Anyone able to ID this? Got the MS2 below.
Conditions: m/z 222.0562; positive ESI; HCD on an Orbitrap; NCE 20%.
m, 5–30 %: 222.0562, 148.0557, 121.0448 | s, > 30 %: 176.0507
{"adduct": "[M+H]+", "formula": "C11H8FNO3", "smiles": "O=C(O)Cc1coc(-c2ccc(F)cc2)n1", "name": "2-[2-(4-fluorophenyl)-1,3-oxazol-4-yl]acetic acid"}
